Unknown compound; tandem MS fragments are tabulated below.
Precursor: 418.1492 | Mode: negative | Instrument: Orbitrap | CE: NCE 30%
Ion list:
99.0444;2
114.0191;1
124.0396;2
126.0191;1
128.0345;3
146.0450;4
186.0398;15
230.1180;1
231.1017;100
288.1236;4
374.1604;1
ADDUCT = [M-H]-
FRAGMENTS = 288.1236 C16H18NO4-, 231.1017 C14H15O3-, 186.0398 C7H8NO5-
FORMULA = C21H25NO8
CLASS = Organic acids and derivatives > Carboxylic acids and derivatives > Amino acids, peptides, and analogues
GROUPS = carboxylic acid, amide, benzene ring
NAME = EiM07-16978
SMILES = CCCCc1cc(=O)oc2c(C)c(OCC(=O)NC(CCC(=O)O)C(=O)O)ccc12
